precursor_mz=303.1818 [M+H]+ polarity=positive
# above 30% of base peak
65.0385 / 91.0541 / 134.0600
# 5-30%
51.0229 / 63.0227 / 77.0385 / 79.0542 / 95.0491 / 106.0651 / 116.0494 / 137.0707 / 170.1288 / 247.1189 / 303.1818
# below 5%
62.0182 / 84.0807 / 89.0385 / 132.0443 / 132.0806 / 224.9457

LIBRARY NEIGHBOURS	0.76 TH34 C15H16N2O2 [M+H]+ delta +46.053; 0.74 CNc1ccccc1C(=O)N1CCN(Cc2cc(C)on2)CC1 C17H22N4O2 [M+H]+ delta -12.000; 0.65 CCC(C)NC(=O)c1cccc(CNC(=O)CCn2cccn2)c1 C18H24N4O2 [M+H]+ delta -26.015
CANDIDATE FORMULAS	C16H22N4O2 (+0.8 ppm), C9H22N10S (-1.5 ppm), C11H25F3N4S (-2.2 ppm), C13H23FN4O3 (-3.0 ppm), C11H23ClN8 (+3.7 ppm); 9 CHNOPSFCl formulas within 5 ppm
FORMULA	C16H22N4O2
DIAGNOSTIC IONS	77.0385 = phenyl
SMILES	CNc1ccccc1C(=O)N1CCC(N2CCNC2=O)CC1
INSTRUMENT	Orbitrap ID-X, MSn scans merged into one pseudo-MS2
COLLISION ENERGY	stepped or merged NCE 20/30/40/45/60
